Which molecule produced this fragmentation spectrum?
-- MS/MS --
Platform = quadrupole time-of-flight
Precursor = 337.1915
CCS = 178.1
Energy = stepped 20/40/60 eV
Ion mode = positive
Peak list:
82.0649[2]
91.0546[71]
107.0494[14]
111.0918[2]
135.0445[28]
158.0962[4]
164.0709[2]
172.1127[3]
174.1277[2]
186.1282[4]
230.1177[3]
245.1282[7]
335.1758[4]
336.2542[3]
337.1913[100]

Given [M+H]+, one obtains M = 337.1915 - 1.0073 = 336.1842 Da.
Candidates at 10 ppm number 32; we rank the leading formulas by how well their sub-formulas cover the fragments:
C21H24N2O2 +1.3 ppm, 98%
C18H25FN2O3 -2.1 ppm, 98%
C11H25FN8OS -4.1 ppm, 95%
C18H28N2O2S -8.7 ppm, 95%
C14H24N8S -0.7 ppm, 89%
Coverage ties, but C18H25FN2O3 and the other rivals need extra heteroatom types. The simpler C21H24N2O2 is right (+1.3 ppm; RDBE 11).
Top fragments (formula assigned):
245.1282 C14H17N2O2+, loss of toluene (C7H8)
230.1177 C14H16NO2+, loss of C7H9N
186.1282 C13H16N+, loss of C8H9NO2
158.0962 C11H12N+, loss of C10H13NO2
135.0445 C8H7O2+, loss of C13H18N2
107.0494 C7H7O+, loss of C14H18N2O
91.0546 C7H7+, loss of C14H18N2O2; benzyl/tropylium
Each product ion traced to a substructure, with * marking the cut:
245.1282 *N1CCC2CN(Cc3ccc(C(=O)O)cc3)CC21
230.1177 *CCC1CN(Cc2ccc(C(=O)O)cc2)CC1*
186.1282 *CC1CCN(Cc2ccccc2)C1C*
158.0962 *C1CCN(Cc2ccccc2)C1*
What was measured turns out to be C(c1ccc(C(=O)O)cc1)N1CC2CCN(Cc3ccccc3)C2C1, i.e. C21H24N2O2.
